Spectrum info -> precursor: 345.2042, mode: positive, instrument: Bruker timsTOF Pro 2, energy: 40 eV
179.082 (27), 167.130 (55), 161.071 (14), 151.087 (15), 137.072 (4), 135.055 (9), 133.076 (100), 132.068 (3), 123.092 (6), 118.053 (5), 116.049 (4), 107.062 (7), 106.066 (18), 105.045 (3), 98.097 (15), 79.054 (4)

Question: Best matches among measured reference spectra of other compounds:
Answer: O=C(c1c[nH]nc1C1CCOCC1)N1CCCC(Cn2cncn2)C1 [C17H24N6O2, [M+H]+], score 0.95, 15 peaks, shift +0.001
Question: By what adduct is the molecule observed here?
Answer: [M+H]+
Question: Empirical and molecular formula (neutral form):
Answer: C17H24N6O2
Question: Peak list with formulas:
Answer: 179.082 C9H11N2O2+, 167.130 C8H15N4+, 133.076 C8H9N2+
Question: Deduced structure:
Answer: O=C(c1c[nH]nc1C1CCOCC1)N1CCCC(Cn2ccnn2)C1
Question: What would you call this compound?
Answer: 1-[3-(oxan-4-yl)-1H-pyrazole-4-carbonyl]-3-[(1H-1,2,3-triazol-1-yl)methyl]piperidine
